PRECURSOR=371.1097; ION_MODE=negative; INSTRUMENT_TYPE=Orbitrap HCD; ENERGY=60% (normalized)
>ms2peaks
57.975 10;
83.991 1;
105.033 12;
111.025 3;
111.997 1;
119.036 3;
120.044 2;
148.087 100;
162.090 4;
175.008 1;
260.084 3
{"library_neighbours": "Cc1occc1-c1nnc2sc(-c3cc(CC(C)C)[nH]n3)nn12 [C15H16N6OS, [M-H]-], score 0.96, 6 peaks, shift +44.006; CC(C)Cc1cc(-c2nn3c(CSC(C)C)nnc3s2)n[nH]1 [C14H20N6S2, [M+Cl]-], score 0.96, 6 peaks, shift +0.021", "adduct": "[M-H]-", "formula": "C17H17FN6OS", "groups": "benzene ring, pyrazole, aryl fluoride", "smiles": "CC(C)Cc1cc(-c2nn3c(COc4ccc(F)cc4)nnc3s2)n[nH]1"}
